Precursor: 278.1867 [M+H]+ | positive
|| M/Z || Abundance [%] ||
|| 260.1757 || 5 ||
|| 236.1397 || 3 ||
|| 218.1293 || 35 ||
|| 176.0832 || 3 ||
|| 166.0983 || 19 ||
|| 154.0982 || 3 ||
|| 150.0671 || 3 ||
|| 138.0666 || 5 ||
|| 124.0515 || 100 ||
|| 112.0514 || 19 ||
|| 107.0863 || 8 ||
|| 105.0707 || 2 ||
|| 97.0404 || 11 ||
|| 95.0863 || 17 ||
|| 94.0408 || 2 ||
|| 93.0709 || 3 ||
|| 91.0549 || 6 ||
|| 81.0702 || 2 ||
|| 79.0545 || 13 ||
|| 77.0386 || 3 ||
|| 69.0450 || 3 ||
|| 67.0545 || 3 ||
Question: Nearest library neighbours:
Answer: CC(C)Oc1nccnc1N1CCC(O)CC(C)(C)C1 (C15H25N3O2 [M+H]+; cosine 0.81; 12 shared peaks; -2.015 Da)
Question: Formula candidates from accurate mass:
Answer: C15H23N3O2 (+1.4 ppm), C12H24FN3O3 (-2.7 ppm), C14H28ClNO2 (-5.2 ppm); 7 CHNOPSFCl formulas within 10 ppm
Question: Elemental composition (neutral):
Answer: C15H23N3O2
Question: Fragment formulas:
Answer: 218.1293 C12H16N3O+, 166.0983 C8H12N3O+, 124.0515 C5H6N3O+, 95.0863 C7H11+, 79.0545 C6H7+
Question: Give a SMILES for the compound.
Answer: CCCOc1nccnc1N1CC2CCC(O)CC2C1
Question: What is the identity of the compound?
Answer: rac-(3aR,5R,7aS)-2-(3-propoxypyrazin-2-yl)-octahydro-1H-isoindol-5-ol
Question: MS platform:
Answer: Bruker timsTOF Pro 2
Question: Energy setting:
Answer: 40 eV
Question: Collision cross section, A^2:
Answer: 167.5
